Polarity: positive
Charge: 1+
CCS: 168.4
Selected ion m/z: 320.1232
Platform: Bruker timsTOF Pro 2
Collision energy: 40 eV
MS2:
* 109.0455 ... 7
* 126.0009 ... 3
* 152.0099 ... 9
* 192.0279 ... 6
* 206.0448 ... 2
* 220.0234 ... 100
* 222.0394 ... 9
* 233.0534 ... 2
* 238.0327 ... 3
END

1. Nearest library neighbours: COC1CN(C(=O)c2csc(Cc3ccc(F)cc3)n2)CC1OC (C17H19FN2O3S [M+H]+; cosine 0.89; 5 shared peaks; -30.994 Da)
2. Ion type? [M+H]+
3. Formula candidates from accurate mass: C16H18FN3OS (+1.4 ppm), C9H22ClN3O7 (+4.1 ppm), C9H15F2N9S (+6.3 ppm), C9H23FN3O4PS (+8.9 ppm); 49 CHNOPSFCl formulas within 10 ppm
4. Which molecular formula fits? C16H18FN3OS
5. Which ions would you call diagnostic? 109.0455 = fluorobenzyl
6. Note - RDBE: 9
7. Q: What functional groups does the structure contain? amide; primary amine; benzene ring; pyrrolidine; thiazole; aryl fluoride
8. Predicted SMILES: NCC1CCN(C(=O)c2csc(Cc3ccccc3F)n2)C1
9. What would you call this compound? 1-(1-{2-[(2-fluorophenyl)methyl]-1,3-thiazole-4-carbonyl}pyrrolidin-3-yl)methanamine
